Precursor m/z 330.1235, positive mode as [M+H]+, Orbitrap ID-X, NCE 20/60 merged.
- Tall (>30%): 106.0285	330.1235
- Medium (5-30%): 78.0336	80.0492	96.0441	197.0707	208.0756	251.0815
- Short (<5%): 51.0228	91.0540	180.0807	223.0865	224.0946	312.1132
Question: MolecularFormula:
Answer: C20H15N3O2
Question: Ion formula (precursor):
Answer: C20H16N3O2+
Question: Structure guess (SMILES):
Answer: N1(c2ccc(NC(=O)c3cccnc3)cc2)Cc2ccccc2C1=O
Question: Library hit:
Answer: N-[4-(1-oxo-1,3-dihydro-2H-isoindol-2-yl)phenyl]nicotinamide
